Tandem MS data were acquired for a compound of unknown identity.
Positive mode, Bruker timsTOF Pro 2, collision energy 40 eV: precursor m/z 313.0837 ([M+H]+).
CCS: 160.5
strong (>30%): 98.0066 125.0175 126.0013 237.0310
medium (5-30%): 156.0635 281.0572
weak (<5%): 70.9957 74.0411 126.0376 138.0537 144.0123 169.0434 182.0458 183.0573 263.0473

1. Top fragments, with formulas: 281.0572 C10H12F3N2O2S+; 237.0310 C8H8F3N2OS+; 126.0013 C5H4NOS+
2. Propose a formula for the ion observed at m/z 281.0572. C10H12F3N2O2S+
3. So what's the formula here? C11H15F3N2O3S
4. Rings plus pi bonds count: 4
5. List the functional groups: amide, alcohol, methoxy, trifluoromethyl
6. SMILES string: C(F)(F)(F)C(O)CN(CCOC)C(=O)c1cc(C)sn1
